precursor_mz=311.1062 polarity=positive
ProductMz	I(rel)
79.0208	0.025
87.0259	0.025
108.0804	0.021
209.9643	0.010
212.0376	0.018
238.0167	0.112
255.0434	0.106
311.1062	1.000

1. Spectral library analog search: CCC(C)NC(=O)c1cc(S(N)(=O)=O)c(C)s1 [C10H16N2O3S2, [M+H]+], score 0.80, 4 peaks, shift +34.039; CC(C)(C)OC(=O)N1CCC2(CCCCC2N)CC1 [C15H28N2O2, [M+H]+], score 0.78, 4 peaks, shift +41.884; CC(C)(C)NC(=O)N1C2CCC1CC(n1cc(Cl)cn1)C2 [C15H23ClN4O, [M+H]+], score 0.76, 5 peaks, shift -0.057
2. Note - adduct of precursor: [M+H]+
3. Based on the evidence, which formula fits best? C14H18N2O4S
4. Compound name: 3-(1,1-dioxido-3-oxo-2-isothiazolidinyl)-N-isobutylbenzamide
5. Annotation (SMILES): CC(C)CNC(=O)c1cccc(N2C(=O)CCS2(=O)=O)c1
6. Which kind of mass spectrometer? Orbitrap ID-X
7. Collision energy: NCE 20
